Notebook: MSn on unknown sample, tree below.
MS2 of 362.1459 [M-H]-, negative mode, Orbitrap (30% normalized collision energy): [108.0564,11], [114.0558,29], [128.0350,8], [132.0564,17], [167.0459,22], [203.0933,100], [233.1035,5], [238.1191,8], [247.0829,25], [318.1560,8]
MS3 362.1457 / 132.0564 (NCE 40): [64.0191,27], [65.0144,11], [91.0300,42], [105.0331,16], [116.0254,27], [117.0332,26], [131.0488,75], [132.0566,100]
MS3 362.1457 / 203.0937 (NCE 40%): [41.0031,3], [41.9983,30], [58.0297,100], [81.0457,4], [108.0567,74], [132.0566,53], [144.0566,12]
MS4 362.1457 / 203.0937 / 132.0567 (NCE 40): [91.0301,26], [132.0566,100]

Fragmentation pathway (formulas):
C16H20N5O5-, minus C9H14N2O5 gives C7H6N3-
C16H20N5O5-, minus C6H9NO4 gives C10H11N4O-, minus C3H5NO gives C7H6N3-
What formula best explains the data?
C16H21N5O5
Name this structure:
Pglu-his-pro
Structure, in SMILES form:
O=C1CCC(C(=O)NC(Cc2cnc[nH]2)C(=O)N2CCCC2C(=O)O)N1
